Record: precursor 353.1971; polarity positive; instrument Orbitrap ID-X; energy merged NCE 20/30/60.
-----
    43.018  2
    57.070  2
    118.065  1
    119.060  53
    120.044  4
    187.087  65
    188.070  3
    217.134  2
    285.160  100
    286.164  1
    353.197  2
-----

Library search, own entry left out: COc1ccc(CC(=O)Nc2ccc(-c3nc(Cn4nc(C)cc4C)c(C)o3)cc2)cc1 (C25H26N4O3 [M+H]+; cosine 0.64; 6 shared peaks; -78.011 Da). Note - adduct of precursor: [M+H]+. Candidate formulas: C20H24N4O2 (-0.3 ppm), C12H28N6O4S (+1.6 ppm), C15H25ClN8 (+2.1 ppm), C13H24N10S (-2.2 ppm); 20 CHNOPSFCl formulas within 5 ppm. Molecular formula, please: C20H24N4O2. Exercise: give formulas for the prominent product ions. 285.160 C17H21N2O2+, 187.087 C11H11N2O+, 120.044 C7H6NO+. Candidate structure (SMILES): Cc1oc(-c2ccc(NC(=O)CC(C)(C)C)cc2)nc1Cn1cccn1. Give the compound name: 3,3-DIMETHYL-N-(4-{5-METHYL-4-[(1H-PYRAZOL-1-YL)METHYL]-1,3-OXAZOL-2-YL}PHENYL)BUTANAMIDE.
